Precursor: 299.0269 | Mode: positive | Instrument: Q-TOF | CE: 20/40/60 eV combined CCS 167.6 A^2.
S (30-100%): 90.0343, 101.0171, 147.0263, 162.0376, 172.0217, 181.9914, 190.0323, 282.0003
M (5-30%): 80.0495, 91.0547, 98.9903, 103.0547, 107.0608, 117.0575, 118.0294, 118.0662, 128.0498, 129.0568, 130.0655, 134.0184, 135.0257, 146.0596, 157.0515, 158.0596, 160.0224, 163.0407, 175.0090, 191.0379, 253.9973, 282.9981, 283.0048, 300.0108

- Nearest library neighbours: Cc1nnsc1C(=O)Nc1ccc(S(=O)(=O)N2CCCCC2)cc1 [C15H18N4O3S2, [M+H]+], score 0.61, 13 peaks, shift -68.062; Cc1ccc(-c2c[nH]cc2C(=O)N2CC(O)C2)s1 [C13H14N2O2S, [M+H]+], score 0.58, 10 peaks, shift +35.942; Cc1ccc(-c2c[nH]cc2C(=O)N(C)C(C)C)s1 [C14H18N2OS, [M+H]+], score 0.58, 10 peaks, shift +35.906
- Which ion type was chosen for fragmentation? [M+H]+
- Neutral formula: C10H10N4O3S2
- Major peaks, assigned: 282.0003 C10H8N3O3S2+, 181.9914 C7H4NO3S+, 118.0294 C7H4NO+, 101.0171 C3H5N2S+, 90.0343 C6H4N+
- Deduced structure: Cc1nnsc1C(=O)Nc1ccc(S(N)(=O)=O)cc1
